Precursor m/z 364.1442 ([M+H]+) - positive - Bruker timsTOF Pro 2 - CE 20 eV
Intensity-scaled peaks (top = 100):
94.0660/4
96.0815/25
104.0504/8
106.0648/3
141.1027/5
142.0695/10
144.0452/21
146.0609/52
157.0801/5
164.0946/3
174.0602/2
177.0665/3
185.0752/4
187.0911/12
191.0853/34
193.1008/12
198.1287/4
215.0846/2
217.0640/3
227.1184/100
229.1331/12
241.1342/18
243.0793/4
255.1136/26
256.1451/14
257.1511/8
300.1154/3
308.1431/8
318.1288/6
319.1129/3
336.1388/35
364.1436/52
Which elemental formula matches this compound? C16H21N5O3S. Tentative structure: CS(=O)(=O)NCC1CCCN(C(=O)c2cn(-c3ccccc3)nn2)C1. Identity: N-{[1-(1-phenyl-1H-1,2,3-triazole-4-carbonyl)piperidin-3-yl]methyl}methanesulfonamide.
